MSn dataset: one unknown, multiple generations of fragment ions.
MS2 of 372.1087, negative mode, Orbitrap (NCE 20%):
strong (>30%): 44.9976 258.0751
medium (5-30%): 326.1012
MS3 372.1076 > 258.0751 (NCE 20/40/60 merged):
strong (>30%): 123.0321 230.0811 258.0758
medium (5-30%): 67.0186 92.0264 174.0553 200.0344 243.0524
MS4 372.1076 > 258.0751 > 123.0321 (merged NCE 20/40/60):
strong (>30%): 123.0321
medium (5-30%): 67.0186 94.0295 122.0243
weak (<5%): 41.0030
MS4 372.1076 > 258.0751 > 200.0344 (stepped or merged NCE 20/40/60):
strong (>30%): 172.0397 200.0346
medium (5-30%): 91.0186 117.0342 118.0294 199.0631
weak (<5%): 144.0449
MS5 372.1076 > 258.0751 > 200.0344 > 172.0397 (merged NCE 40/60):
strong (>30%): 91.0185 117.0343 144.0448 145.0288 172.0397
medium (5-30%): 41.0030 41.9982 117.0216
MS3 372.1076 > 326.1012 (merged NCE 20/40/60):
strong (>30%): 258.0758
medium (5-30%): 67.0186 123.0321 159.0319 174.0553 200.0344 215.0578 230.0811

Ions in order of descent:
C19H18NO7- -(CH2O2)-> C18H16NO5-
The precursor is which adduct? [M+HCOO]-. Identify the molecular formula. C18H17NO5. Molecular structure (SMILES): COc1ccc(C(=O)NCC(O)(c2ccoc2)c2ccco2)cc1.
